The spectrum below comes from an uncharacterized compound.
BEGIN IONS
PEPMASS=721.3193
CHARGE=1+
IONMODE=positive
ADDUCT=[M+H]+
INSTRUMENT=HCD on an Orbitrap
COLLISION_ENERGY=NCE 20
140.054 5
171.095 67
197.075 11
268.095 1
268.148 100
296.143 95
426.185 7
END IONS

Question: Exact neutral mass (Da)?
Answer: 720.3128
Question: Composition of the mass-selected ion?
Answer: C37H49N6O5S2+
Question: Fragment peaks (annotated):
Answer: 426.185 C23H28N3O3S+; 296.143 C14H22N3O2S+; 268.148 C13H22N3OS+; 197.075 C9H13N2OS+; 171.095 C8H15N2S+
Question: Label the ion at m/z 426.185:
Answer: C23H28N3O3S+
Question: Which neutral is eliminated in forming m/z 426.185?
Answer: C14H21N3O2S
Question: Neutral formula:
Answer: C37H48N6O5S2
Question: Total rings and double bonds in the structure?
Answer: 17
Question: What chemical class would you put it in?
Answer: Carboxylic acids and derivatives / Amino acids, peptides, and analogues
Question: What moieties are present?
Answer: amide, alcohol, urea, carbamate, benzene ring, thiazole
Question: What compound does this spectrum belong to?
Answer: ritonavir
Question: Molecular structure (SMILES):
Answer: CC(C)c1nc(CN(C)C(=O)NC(C(=O)NC(Cc2ccccc2)CC(O)C(Cc2ccccc2)NC(=O)OCc2cncs2)C(C)C)cs1
